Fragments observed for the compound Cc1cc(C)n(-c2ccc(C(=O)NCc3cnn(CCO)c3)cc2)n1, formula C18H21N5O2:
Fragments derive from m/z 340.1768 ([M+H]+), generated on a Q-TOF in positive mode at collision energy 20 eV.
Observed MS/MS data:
113.0715,21% [C5H9N2O+]
125.0714,100% [C6H9N2O+]
199.0872,13% [C12H11N2O+]
228.1136,59% [C13H14N3O+]
340.1772,54% [C18H22N5O2+]
CCS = 175.0
